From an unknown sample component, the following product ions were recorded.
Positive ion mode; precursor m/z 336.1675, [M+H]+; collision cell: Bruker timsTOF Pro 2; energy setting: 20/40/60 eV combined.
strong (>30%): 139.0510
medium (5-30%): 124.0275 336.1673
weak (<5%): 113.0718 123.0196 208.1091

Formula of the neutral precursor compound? C15H21N5O4
Report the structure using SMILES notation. CCn1cc(OC2COCC2NC(=O)c2cnn(C)c2OC)cn1
